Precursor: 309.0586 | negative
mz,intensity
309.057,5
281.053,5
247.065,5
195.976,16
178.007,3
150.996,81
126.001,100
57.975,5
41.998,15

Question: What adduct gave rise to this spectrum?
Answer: [M-H]-
Question: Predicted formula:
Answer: C11H14N6OS2
Question: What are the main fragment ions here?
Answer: 178.007 C5H2N6S-; 126.001 C5H4NOS-; 57.975 CNS-; 41.998 CNO-
Question: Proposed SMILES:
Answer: CCCCn1nnc(NC(=S)NC(=O)c2cccs2)n1
Question: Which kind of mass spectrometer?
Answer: Orbitrap ID-X
Question: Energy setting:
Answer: NCE 15%
